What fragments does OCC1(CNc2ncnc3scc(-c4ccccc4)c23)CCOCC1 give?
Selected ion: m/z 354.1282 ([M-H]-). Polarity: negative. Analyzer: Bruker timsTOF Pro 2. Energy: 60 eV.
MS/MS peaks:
- major [> 30 %]: 226.0450 [C12H8N3S-]
- moderate [5–30 %]: 83.0507 [C5H7O-] 113.0611 [C6H9O2-] 184.0249 198.0252 199.0325 224.0298 [C12H6N3S-]
- minor [≤ 5 %]: 172.0248
CCS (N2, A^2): 181.6
